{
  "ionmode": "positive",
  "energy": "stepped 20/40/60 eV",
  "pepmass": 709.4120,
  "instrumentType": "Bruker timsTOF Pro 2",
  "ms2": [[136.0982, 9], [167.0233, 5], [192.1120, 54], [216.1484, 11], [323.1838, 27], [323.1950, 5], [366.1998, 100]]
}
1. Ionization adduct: [2M+Na]+
2. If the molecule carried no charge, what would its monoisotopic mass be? 343.2121
3. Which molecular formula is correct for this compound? C17H25N7O
4. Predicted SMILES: CCC(Nc1nnnn1-c1ccccc1)C(=O)N1CCC(CNC)C1
